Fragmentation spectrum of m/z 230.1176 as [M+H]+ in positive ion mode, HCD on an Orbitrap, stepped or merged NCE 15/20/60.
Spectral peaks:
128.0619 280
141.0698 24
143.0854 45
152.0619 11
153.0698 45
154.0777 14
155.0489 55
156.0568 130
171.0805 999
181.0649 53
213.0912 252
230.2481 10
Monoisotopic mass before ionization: 229.1103. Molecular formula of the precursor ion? C14H16NO2+. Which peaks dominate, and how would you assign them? 213.0912 C14H13O2+, 181.0649 C13H9O+, 171.0805 C12H11O+, 153.0698 C12H9+, 143.0854 C11H11+, 128.0619 C10H8+. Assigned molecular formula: C14H15NO2. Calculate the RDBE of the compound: 8. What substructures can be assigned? ester; methoxy; primary amine; benzene ring. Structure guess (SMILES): COC(=O)CC(N)c1cccc2ccccc12. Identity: Methyl (3R)-3-amino-3-(naphthalen-1-yl)propanoate.
